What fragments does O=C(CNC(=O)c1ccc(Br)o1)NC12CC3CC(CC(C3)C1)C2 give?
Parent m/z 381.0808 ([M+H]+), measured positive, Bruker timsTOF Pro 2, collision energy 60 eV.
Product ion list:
peak_mz RelativeIntensity
67.054 3
77.039 10
79.054 22
81.070 7
91.054 8
93.070 31
107.086 21
135.118 100
Collision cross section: 188.4
